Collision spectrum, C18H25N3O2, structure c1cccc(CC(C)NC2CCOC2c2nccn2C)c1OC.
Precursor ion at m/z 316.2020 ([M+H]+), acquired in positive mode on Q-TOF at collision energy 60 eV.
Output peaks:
strong (>30%): 91.055 [C7H7+] 121.065 [C8H9O+]
medium (5-30%): 93.070 [C7H9+] 95.061 [C5H7N2+] 115.054 [C9H7+]
weak (<5%): 123.092 [C7H11N2+]
